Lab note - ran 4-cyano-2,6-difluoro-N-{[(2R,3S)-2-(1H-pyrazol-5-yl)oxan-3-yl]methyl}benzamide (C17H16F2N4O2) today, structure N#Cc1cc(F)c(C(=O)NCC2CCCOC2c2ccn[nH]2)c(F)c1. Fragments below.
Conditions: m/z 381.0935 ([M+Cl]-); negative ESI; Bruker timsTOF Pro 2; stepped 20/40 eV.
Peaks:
138.017	482
206.095	999
345.118	100
Collision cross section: 182.4
